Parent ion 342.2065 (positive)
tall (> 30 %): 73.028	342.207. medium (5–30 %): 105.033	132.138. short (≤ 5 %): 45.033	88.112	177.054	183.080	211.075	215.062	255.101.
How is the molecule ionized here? [M]+
Formula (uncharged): C21H28NO3+
Class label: Benzenoids > Benzene and substituted derivatives > Diphenylmethanes
Identified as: Methylbenactyzium
Structure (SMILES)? CC[N+](C)(CC)CCOC(=O)C(O)(c1ccccc1)c1ccccc1
MS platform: Orbitrap ID-X
Collision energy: NCE 20
